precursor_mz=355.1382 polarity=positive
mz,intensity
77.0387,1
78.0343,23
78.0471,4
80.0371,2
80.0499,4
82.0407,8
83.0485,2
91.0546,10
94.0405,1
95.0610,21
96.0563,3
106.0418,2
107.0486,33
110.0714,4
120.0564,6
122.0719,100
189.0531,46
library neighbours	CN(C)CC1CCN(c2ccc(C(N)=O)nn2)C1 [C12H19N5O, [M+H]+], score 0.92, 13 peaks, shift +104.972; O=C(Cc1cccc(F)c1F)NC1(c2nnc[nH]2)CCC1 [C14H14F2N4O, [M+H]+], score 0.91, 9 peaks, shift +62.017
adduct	[M+H]+
candidate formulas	C15H24F2O5S (-0.9 ppm), C16H17F3N4O2 (+1.6 ppm), C16H25F3OS2 (+2.9 ppm); 86 CHNOPSFCl formulas within 10 ppm
formula	C16H17F3N4O2
rdbe	9
groups	amide; benzene ring; trifluoromethyl
smiles	O=C(Cc1cccc(OCC(F)(F)F)c1)NC1(c2nnc[nH]2)CCC1
instrument	Bruker timsTOF Pro 2
collision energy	60 eV
ccs	179.1
